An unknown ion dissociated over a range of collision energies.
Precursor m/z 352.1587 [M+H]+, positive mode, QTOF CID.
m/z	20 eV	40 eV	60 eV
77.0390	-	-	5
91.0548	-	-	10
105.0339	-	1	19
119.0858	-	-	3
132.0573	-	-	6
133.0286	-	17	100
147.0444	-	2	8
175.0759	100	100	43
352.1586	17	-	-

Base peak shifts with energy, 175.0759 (C11H11O2+) first, then 133.0286 (C8H5O2+) at the top of the ramp.
Q: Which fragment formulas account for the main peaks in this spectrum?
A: 175.0759 C11H11O2+; 133.0286 C8H5O2+; 105.0339 C7H5O+
Q: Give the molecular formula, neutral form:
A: C18H25NO4S
Q: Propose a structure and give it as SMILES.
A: CC1(C)COc2c(C(=O)N3CCCCC3CS(C)(=O)=O)cccc21
Q: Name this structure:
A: 1-(3,3-dimethyl-2,3-dihydro-1-benzofuran-7-carbonyl)-2-(methanesulfonylmethyl)piperidine
